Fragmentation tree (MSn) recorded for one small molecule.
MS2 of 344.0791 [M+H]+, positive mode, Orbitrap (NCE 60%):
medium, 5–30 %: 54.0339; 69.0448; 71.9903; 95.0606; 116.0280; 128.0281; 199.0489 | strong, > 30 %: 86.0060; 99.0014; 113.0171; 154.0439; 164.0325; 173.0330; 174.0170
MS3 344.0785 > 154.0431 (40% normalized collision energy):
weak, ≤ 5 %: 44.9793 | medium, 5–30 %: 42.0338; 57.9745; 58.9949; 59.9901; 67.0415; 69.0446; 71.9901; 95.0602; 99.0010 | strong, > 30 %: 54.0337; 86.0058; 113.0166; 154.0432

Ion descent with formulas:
C13H13F3N5OS+ -(C7H5F3N2O)-> C6H8N3S+
{"formula": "C13H12F3N5OS", "smiles": "Cc1nnc(N2CC(NC(=O)c3ccc(C(F)(F)F)nc3)C2)s1"}
